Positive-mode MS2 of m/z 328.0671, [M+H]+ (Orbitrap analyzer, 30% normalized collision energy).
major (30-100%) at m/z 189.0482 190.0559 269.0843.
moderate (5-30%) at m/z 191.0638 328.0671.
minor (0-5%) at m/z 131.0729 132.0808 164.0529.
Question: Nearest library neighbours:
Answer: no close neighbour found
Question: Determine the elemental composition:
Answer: C17H14ClN3S
Question: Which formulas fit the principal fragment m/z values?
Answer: 191.0638 C10H11N2S+; 190.0559 C10H10N2S+; 189.0482 C10H9N2S+
Question: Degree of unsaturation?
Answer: 12
Question: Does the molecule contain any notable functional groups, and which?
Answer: benzene ring, thiazole, aryl chloride
Question: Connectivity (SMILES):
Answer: Cc1csc(=NN=Cc2ccccc2Cl)n1-c1ccccc1
